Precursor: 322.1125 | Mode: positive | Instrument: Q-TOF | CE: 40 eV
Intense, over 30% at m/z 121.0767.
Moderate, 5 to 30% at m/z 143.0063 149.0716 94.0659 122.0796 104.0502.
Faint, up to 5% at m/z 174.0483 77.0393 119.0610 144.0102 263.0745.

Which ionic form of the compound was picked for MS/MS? [M+H]+. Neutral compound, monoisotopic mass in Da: 321.1044. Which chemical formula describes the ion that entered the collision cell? C16H18ClFN3O+. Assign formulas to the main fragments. 174.0483 C8H10ClFN+; 149.0716 C8H9N2O+; 143.0063 C7H5ClF+. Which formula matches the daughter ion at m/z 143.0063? C7H5ClF+. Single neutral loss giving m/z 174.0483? C8H8N2O. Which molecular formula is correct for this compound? C16H17ClFN3O. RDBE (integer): 9. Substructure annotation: amide, benzene ring, imidazole, aryl fluoride, aryl chloride. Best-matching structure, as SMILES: CN(Cc1c(F)cccc1Cl)C(=O)C1CCCc2[nH]cnc21.
